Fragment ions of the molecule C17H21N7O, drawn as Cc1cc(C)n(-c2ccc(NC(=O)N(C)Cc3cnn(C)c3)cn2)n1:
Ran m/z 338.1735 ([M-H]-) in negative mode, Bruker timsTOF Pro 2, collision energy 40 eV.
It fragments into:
#1 338.173, 3 "C17H20N7O-"
#2 242.105, 10 "C12H12N5O-"
#3 215.095, 2 "C11H11N4O-"
#4 213.079, 84 "C11H9N4O-"
#5 187.099, 100 "C10H11N4-"
#6 185.084, 5 "C10H9N4-"
#7 172.085, 4
#8 172.075, 12
#9 172.052, 9
#10 169.041, 4
#11 124.088, 6 "C6H10N3-"
#12 122.073, 11 "C6H8N3-"
#13 95.062, 24 "C5H7N2-"
#14 89.014, 2 "C5HN2-"
#15 81.045, 34 "C4H5N2-"
